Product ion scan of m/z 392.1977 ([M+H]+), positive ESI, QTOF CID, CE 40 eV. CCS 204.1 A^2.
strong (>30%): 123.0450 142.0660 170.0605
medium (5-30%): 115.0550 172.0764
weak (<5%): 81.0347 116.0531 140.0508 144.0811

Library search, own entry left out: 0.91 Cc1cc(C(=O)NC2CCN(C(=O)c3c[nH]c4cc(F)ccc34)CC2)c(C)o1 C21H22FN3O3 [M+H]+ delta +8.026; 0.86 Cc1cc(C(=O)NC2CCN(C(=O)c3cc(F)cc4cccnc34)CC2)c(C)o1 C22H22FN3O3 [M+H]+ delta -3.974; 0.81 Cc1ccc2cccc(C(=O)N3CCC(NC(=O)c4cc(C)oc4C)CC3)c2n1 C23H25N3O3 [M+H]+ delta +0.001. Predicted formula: C23H25N3O3. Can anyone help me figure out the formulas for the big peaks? 172.0764 C11H10NO+, 170.0605 C11H8NO+, 142.0660 C10H8N+, 123.0450 C7H7O2+. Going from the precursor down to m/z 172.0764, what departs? C12H16N2O2. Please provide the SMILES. Cc1cc(C(=O)NC2CCN(C(=O)c3cc4ccccc4nc3C)CC2)c(C)o1.
